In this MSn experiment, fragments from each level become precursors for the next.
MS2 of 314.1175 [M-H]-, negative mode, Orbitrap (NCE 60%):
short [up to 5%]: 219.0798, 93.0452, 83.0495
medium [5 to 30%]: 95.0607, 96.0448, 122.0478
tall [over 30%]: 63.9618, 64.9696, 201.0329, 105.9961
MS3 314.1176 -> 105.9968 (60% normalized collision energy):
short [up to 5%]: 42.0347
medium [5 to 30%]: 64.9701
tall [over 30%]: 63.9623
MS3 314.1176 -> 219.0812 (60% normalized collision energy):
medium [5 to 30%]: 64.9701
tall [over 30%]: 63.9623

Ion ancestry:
C13H20N3O4S- -(C11H16N2O2)-> C2H4NO2S-
C13H20N3O4S- -(C5H5NO)-> C8H15N2O3S-
formula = C13H21N3O4S
smiles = Cc1noc(C)c1S(=O)(=O)NC1CN(C2CCOCC2)C1
